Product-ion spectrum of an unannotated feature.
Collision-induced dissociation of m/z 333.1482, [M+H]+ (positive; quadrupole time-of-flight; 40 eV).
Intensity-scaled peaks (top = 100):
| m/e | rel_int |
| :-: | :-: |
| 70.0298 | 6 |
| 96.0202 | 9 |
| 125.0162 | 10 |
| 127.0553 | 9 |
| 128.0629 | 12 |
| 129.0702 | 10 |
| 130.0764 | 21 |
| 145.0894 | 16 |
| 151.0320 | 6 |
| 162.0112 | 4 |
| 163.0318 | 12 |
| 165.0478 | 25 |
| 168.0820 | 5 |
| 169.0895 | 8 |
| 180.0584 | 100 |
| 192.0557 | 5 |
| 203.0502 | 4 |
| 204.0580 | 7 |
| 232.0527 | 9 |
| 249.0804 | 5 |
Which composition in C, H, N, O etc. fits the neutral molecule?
C17H21ClN4O
Canonical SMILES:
CC(C)(C)n1cc(C(=O)N2CCC(c3ccc(Cl)cc3)C2)nn1
